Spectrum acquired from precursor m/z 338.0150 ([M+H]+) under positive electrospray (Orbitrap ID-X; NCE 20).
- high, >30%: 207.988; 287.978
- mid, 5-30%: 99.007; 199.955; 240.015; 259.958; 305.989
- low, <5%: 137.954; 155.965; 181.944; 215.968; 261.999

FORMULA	C14H11NO5S2
CLASS	Organoheterocyclic compounds / Bi- and oligothiophenes
SMILES	OC(=O)C=CC(=O)Nc1cc(-c2cccs2)sc1C(=O)OC
